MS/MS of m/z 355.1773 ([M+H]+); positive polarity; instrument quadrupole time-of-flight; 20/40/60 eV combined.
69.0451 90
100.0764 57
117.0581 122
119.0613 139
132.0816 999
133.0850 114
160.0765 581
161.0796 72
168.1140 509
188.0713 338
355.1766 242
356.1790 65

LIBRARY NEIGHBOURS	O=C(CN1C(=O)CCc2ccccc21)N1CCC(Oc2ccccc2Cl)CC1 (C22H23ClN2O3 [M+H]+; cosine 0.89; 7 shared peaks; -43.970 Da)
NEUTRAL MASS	354.1692
FORMULA	C19H22N4O3
FRAGMENTS	168.1140 C8H14N3O+, 160.0765 C10H10NO+, 132.0816 C9H10N+
NAME	1-{2-[(2S,4R)-2-(1H-imidazol-2-yl)-4-methoxypyrrolidin-1-yl]-2-oxoethyl}-1,2,3,4-tetrahydroquinolin-2-one
SMILES	COC1CC(c2ncc[nH]2)N(C(=O)CN2C(=O)CCc3ccccc32)C1
